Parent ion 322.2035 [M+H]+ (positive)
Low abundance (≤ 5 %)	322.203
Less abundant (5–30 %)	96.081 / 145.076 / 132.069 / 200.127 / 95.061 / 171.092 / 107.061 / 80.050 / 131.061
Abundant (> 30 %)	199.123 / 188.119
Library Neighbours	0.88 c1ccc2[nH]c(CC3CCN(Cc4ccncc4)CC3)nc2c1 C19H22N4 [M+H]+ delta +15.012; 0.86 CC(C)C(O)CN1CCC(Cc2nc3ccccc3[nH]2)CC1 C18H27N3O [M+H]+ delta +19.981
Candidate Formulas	C19H23N5 (+2.7 ppm), C14H29FN3O2P (-6.0 ppm), C16H27N5S (-7.8 ppm); 16 CHNOPSFCl formulas within 10 ppm
Formula	C19H23N5
Fragments	199.123 C13H15N2+; 188.119 C11H14N3+; 145.076 C9H9N2+; 132.069 C8H8N2+; 96.081 C6H10N+
Smiles	Nc1cc(CN2CCC(Cc3nc4ccccc4[nH]3)CC2)ccn1
Instrument	Bruker timsTOF Pro 2
Collision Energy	40 eV
Ccs	177.5
